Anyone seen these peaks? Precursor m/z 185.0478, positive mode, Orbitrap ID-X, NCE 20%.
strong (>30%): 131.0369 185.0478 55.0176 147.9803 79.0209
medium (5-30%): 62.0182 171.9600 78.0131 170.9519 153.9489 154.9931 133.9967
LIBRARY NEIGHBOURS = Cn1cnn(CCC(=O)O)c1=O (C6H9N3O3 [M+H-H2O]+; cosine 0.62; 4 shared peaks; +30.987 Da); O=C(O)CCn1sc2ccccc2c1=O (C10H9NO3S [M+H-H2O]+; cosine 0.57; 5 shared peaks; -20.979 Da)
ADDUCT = [M+H-H2O]+
CANDIDATE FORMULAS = C8H11ClN2O2 (+0.9 ppm), C7H11N2O3P (+1.8 ppm), C5H12ClFN2O3 (-4.8 ppm); 4 CHNOPSFCl formulas within 5 ppm
FORMULA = C8H11ClN2O2
FRAGMENTS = 131.0369 C5H8ClN2+; 55.0176 C3H3O+
SMILES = Cc1nn(CCC(=O)O)c(C)c1Cl
